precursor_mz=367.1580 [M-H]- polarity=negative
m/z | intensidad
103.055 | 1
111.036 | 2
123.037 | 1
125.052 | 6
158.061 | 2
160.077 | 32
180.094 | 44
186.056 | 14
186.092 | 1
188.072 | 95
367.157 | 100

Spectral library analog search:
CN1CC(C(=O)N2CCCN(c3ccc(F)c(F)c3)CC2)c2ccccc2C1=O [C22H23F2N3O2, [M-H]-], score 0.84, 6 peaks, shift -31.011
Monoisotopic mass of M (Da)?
368.1649
Determine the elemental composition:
C20H21FN4O2
Peak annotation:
188.072 C11H10NO2-, 186.056 C11H8NO2-, 180.094 C9H11FN3-, 160.077 C10H10NO-, 125.052 C6H6FN2-
Can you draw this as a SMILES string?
C1CN(c2cncc(F)c2)CCN1C(=O)C1CN(C)C(=O)c2ccccc21
Which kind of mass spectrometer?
Bruker timsTOF Pro 2
Energy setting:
20 eV
Collision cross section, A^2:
191.3
